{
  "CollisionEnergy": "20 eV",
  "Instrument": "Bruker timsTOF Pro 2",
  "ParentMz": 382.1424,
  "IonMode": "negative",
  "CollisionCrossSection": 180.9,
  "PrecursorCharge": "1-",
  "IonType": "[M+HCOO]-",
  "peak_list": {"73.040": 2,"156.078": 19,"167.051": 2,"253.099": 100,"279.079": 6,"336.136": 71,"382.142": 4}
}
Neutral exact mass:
337.1438
Formulas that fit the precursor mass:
C16H20FN3O4 (+1.2 ppm), C15H25ClFNO4 (-4.2 ppm), C9H17F2N9O3 (+5.8 ppm), C14H20ClN7O (+7.2 ppm), C13H20N7O2P (+7.7 ppm); 47 CHNOPSFCl formulas within 10 ppm
Top-ranked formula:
C16H20FN3O4
Predicted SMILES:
O=C(CNC(=O)NC1CC1)NCCc1cc(F)cc2c1OCOC2
